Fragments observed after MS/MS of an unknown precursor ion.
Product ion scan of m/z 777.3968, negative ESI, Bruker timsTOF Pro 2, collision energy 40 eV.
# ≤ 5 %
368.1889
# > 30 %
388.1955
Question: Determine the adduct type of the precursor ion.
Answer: [2M-H]-
Question: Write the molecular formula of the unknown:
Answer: C20H25F2N5O
Question: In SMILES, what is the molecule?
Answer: Cc1nc(CN2CCN(C(=O)C3(c4cc(F)cc(F)c4)CCCC3)CC2)n[nH]1
